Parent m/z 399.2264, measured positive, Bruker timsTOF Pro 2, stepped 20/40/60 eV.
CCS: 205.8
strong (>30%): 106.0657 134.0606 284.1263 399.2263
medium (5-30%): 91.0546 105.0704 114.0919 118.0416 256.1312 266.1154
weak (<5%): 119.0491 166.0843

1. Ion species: [M+H]+
2. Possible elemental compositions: C21H29F3N2O2 (+2.5 ppm), C15H31FN4O7 (+3.6 ppm), C19H37F2O2PS (-7.2 ppm), C13H31ClN8O4 (+8.6 ppm), C17H32F2N2O6 (-9.3 ppm); 71 CHNOPSFCl formulas within 10 ppm
3. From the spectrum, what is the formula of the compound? C21H29F3N2O2
4. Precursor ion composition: C21H30F3N2O2+
5. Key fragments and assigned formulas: 284.1263 C15H17F3NO+; 256.1312 C14H17F3N+; 134.0606 C8H8NO+; 106.0657 C7H8N+; 91.0546 C7H7+
6. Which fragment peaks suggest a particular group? 91.0546 = benzyl/tropylium
7. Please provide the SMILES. CC1CN(Cc2ccc(C(=O)NC3CCCCC3C(F)(F)F)cc2)CC(C)O1
